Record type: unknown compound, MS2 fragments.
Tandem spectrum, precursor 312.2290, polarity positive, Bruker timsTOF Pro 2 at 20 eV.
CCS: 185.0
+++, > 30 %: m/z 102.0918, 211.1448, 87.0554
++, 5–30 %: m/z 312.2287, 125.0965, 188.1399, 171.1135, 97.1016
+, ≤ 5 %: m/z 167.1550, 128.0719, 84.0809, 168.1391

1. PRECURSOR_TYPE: [M+H]+
2. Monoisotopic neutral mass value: 311.2209
3. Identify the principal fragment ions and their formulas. 211.1448 C11H19N2O2+, 188.1399 C8H18N3O2+, 171.1135 C8H15N2O2+, 167.1550 C10H19N2+, 125.0965 C8H13O+, 102.0918 C5H12NO+, 97.1016 C7H13+, 87.0554 C3H7N2O+
4. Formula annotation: C16H29N3O3
5. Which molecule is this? 2-cyclohexyl-N-{2-[(2-methylmorpholine-4-carbonyl)amino]ethyl}acetamide
6. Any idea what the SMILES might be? CC1CN(C(=O)NCCNC(=O)CC2CCCCC2)CCO1
